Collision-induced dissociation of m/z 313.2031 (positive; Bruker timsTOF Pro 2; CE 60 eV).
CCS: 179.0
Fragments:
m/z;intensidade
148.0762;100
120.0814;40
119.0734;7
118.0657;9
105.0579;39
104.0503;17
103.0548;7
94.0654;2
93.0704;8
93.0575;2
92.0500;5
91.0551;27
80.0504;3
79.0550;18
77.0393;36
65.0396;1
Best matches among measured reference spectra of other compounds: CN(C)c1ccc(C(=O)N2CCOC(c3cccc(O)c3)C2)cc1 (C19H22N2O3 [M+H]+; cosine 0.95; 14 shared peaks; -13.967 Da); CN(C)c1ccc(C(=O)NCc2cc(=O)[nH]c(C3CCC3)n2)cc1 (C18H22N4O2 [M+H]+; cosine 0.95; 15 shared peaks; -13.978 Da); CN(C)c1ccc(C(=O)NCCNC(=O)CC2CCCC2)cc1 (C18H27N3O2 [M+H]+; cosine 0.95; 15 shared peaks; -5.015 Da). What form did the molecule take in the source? [M+H]+. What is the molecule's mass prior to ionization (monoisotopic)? 312.1950. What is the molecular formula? C18H24N4O. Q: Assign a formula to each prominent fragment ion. 148.0762 C9H10NO+, 120.0814 C8H10N+, 118.0657 C8H8N+, 105.0579 C7H7N+, 104.0503 C7H6N+, 91.0551 C7H7+, 79.0550 C6H7+, 77.0393 C6H5+. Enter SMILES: CN(C)c1ccc(C(=O)N2CCC(Cc3ncc[nH]3)CC2)cc1.
